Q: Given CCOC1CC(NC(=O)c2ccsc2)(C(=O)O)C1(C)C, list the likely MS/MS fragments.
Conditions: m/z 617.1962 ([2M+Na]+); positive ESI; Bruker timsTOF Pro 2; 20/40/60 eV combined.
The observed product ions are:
192.100;10%|320.093;100%
Ion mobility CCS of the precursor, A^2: 248.5
